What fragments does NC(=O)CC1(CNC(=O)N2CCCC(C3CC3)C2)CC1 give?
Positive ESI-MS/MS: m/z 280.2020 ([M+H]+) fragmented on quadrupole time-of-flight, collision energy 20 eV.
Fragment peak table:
M/Z: 70.066; 110.061; 110.097; 111.092; 112.076; 123.081; 124.112; 126.128; 138.055; 152.107; 155.082; 169.134; 263.176; 280.202
intensity: 3; 5; 21; 24; 19; 4; 5; 100; 5; 66; 35; 4; 5; 28
ion: C4H8N+; C6H8NO+; C7H12N+; C6H11N2+; C6H10NO+; C8H11O+; C8H14N+; C8H16N+; C7H8NO2+; C9H14NO+; C7H11N2O2+; C9H17N2O+; C15H23N2O2+; C15H26N3O2+
